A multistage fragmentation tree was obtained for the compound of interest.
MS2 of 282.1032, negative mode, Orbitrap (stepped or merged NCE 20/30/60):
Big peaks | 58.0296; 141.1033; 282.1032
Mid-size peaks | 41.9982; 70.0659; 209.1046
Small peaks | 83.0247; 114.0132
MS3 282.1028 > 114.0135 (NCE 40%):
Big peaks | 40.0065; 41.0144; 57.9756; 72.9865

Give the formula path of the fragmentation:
C11H16N5O2S- -(C8H12N2O2)-> C3H4N3S-
Q: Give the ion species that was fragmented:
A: [M-H]-
Q: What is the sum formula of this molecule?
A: C11H17N5O2S
Q: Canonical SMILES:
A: CC(=O)N1CCCN(C(=O)Nc2nnc(C)s2)CC1
